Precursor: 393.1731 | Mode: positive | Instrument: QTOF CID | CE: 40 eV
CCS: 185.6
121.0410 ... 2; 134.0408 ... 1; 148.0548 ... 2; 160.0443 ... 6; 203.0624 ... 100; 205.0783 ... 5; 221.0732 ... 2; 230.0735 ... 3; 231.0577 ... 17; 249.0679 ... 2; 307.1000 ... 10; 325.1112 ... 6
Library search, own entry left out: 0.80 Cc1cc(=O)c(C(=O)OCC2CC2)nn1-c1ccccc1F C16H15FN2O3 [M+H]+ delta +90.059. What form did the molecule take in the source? [M+H]+. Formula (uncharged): C22H21FN4O2. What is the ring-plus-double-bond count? 14. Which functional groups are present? amide, benzene ring, pyridine, aryl fluoride. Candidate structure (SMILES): Cc1cc(=O)c(C(=O)N(c2ccccn2)C2CCCC2)nn1-c1ccccc1F.
